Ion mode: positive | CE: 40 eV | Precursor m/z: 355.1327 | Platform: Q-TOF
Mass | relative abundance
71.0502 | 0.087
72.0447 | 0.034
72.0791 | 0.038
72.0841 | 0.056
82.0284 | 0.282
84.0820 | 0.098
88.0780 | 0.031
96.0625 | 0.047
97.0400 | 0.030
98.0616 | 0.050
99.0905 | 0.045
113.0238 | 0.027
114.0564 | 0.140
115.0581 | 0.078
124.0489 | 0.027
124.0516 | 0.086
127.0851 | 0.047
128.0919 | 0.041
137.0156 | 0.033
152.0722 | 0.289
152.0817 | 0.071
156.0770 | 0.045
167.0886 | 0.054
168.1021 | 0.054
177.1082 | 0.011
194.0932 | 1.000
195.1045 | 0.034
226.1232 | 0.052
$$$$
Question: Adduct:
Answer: [M+H]+
Question: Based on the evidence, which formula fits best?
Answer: C16H22N2O5S
Question: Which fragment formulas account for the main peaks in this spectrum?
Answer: 114.0564 C5H8NO2+; 84.0820 C5H10N+; 82.0284 C4H4NO+
Question: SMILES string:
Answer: CCC1(C(=O)O)CCCN1S(=O)(=O)c1ccc(C)c(NC(C)=O)c1
Question: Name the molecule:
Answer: 1-(3-acetamido-4-methylbenzenesulfonyl)-2-ethylpyrrolidine-2-carboxylic acid
